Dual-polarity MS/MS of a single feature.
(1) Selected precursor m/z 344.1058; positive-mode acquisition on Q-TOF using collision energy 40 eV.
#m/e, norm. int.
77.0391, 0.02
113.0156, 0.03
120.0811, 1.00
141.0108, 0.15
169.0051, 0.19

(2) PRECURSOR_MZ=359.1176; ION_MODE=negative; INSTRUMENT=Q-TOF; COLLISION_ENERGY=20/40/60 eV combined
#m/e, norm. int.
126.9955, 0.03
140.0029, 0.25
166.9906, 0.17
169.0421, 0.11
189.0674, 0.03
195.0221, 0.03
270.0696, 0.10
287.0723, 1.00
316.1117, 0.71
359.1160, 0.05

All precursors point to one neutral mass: 360.1251 from 344.1058 as [M+H-NH3]+; 360.1249 from 359.1176 as [M-H]-.
1. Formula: C19H21ClN2O3
2. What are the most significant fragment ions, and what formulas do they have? from the [M-H]- precursor, 316.1117 C18H19ClNO2-; 270.0696 C16H13ClNO-; 169.0421 C9H10ClO-; 166.9906 C8H4ClO2-; 140.0029 C7H5ClO-
3. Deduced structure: CCOc1c(Cl)cccc1CC(=O)NC(C)(C(N)=O)c1ccccc1
